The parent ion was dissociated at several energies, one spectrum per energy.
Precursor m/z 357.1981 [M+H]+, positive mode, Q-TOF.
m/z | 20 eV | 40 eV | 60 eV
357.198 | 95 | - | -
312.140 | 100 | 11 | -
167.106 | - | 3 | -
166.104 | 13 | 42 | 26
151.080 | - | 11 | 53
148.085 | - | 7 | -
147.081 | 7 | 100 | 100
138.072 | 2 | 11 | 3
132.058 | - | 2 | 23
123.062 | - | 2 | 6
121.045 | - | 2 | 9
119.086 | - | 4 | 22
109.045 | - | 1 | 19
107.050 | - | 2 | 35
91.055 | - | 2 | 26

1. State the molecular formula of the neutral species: C21H25FN2O2
2. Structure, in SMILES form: C(CN(C)C)(NC(=O)C1CCCc2c(O)cccc21)c1ccc(F)cc1
3. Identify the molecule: N-[2-(dimethylamino)-1-(4-fluorophenyl)ethyl]-5-hydroxy-1,2,3,4-tetrahydronaphthalene-1-carboxamide
